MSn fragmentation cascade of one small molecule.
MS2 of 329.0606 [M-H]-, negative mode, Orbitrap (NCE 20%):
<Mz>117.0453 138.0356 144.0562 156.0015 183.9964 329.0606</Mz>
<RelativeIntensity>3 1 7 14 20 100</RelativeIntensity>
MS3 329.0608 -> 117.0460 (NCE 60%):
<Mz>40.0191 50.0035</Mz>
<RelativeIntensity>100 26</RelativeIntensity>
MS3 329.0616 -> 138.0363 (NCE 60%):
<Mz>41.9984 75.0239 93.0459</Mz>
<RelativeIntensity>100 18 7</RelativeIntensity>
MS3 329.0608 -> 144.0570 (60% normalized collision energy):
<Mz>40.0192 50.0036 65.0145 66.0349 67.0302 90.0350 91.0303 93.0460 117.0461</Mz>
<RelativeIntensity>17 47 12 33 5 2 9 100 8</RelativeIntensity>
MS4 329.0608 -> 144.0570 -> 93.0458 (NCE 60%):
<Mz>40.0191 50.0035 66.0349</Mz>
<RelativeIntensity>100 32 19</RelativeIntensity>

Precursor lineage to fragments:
C16H11ClFN4O- -(C9H6ClFN2O)-> C7H5N2-
C16H11ClFN4O- -(C8H5ClFNO)-> C8H6N3- -(C3HN)-> C5H5N2-
Q: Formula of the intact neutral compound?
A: C16H12ClFN4O
Q: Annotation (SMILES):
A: O=C(NCc1ccc(F)c(Cl)c1)c1ccc(-n2cccn2)nc1
